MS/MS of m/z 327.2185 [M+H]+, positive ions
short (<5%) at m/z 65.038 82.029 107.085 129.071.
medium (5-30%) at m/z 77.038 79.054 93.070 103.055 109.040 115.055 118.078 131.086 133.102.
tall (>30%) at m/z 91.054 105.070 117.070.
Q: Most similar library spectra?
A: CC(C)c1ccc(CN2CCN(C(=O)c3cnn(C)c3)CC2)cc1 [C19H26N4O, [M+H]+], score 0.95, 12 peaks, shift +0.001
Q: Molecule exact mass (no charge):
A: 326.2107
Q: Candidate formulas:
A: C19H26N4O (+1.7 ppm), C14H26F4N4 (+5.7 ppm), C16H32F2O2S (+6.5 ppm), C15H32ClFN2O2 (-7.4 ppm), C19H31FOS (+10.0 ppm); 21 CHNOPSFCl formulas within 10 ppm
Q: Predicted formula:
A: C19H26N4O
Q: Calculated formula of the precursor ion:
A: C19H27N4O+
Q: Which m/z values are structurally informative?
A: 91.054 = benzyl/tropylium; 77.038 = phenyl
Q: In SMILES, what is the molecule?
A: Cc1[nH]ncc1C(=O)N1CCN(Cc2ccc(C(C)C)cc2)CC1
Q: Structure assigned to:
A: 1-(5-methyl-1H-pyrazole-4-carbonyl)-4-{[4-(propan-2-yl)phenyl]methyl}piperazine
Q: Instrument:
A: Bruker timsTOF Pro 2
Q: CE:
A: 60 eV
Q: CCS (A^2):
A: 191.4
